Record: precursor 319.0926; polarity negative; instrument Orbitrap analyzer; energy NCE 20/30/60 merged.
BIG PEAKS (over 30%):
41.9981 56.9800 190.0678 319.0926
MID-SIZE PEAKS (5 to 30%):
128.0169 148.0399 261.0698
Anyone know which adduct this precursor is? [M-H]-. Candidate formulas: C24H13F (-0.8 ppm), C12H20ClF3O4 (-1.1 ppm), C10H23Cl2FN4S (-1.8 ppm), C13H18F2N2O3S (-2.3 ppm), C21H14F2O (-4.4 ppm); 31 CHNOPSFCl formulas within 5 ppm. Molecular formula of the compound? C13H18F2N2O3S. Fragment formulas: 261.0698 C13H13N2O2S-; 41.9981 CNO-. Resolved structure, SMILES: COCc1ncc(C(=O)NCC2(O)CCC(F)(F)CC2)s1.
